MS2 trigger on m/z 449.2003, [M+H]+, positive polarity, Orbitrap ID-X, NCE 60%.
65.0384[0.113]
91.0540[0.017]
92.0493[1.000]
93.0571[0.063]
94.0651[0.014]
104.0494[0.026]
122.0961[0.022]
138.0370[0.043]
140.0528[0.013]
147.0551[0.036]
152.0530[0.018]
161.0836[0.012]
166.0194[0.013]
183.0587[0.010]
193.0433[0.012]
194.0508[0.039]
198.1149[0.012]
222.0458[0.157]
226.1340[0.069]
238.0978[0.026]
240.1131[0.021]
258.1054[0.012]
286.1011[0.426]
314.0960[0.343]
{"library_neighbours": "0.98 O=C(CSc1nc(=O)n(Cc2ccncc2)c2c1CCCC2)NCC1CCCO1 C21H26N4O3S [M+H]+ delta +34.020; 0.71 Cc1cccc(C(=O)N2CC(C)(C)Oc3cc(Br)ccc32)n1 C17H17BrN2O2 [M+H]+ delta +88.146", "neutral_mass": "448.1933", "candidate_formulas": "C25H28N4O2S (-0.6 ppm), C12H33ClN10O2S2 (+2.8 ppm), C17H27ClF2N8O2 (+3.7 ppm), C25H25FN4O3 (+4.4 ppm); 97 CHNOPSFCl formulas within 5 ppm", "formula": "C25H28N4O2S", "smiles": "Cc1cc(C)c(NC(=O)CSc2nc(=O)n(Cc3ccncc3)c3c2CCCC3)c(C)c1"}
